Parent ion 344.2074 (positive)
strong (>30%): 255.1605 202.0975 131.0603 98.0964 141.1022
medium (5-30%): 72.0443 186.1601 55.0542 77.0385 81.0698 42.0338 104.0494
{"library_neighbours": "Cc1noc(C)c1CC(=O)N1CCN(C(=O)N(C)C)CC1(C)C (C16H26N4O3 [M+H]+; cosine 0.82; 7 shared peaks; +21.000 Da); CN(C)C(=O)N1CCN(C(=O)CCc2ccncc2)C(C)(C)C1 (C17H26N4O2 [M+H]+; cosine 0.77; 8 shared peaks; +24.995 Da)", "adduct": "[M+H]+", "formula": "C18H25N5O2", "fragments": "255.1605 C15H19N4+; 202.0975 C11H12N3O+; 141.1022 C7H13N2O+; 131.0603 C8H7N2+; 98.0964 C6H12N+", "smiles": "C(=O)(Cc1[nH]nc2ccccc12)N1CCN(C(=O)N(C)C)CC1(C)C", "instrument": "Orbitrap ID-X, MSn scans merged into one pseudo-MS2", "collision_energy": "NCE 20/30/40/60 merged"}
